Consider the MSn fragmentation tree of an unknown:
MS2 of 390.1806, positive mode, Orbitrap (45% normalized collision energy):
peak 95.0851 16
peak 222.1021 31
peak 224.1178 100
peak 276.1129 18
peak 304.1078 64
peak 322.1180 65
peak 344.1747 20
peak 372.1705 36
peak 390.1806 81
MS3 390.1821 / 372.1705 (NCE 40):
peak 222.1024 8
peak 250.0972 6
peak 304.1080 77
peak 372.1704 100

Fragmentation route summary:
C23H24N3O3+, minus H2O gives C23H22N3O2+
1. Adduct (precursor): [M+H]+
2. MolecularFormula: C23H23N3O3
3. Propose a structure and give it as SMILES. N(C(=O)C1CC(C)=CCC1C(=O)O)c1ccc(-c2cn3cccc(C)c3n2)cc1
